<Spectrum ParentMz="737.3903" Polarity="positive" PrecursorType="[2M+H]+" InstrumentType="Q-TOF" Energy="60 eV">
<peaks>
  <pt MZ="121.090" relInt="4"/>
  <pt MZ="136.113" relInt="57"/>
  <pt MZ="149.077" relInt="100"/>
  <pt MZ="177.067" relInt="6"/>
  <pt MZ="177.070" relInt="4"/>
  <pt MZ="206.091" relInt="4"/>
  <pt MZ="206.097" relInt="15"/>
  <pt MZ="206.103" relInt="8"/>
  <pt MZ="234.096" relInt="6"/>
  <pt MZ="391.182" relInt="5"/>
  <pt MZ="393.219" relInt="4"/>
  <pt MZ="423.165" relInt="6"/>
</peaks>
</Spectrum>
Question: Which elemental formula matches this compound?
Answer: C22H25FN2O2
Question: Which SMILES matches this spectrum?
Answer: Cc1cc(C)c(NC(=O)CNC(=O)C2(c3cccc(F)c3)CCC2)c(C)c1
